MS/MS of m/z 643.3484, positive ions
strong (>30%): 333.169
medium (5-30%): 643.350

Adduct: [2M+Na]+
Formula: C18H22N4O
Fragments: 333.169 C18H22N4NaO+
Instrument: Bruker timsTOF Pro 2
Collision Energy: 20 eV
Ccs: 271.5
